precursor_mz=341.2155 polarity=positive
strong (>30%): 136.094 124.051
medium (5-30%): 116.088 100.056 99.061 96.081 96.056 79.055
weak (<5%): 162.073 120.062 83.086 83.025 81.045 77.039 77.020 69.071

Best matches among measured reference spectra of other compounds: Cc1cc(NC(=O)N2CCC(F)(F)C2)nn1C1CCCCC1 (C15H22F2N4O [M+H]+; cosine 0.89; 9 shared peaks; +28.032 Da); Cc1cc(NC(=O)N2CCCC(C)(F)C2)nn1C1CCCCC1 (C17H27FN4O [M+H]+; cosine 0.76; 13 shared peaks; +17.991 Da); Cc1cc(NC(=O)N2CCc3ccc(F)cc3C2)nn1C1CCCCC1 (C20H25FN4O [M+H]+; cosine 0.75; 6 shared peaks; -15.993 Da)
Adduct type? [M+H]+
What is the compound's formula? C17H26F2N4O
Peak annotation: 136.094 C6H12F2N+; 124.051 C5H6N3O+; 116.088 C6H11FN+; 96.081 C6H10N+; 96.056 C4H6N3+
Best-matching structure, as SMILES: FC(F)C1CCN(C(=O)Nc2cc(C)n(C3CCCCC3)n2)CC1
Which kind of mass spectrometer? Bruker timsTOF Pro 2
CE: 60 eV
Collision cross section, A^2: 188.5
